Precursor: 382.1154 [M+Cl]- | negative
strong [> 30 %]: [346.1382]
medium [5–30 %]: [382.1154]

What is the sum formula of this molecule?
C15H20F3N3O3
What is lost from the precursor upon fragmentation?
ClH (hydrogen chloride) to 346.1382
Resolved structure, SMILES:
CC1COCC(CO)(CNC(=O)c2ccnc(C(F)(F)F)c2)N1C
Which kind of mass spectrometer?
Orbitrap ID-X
Collision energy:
20% (normalized)
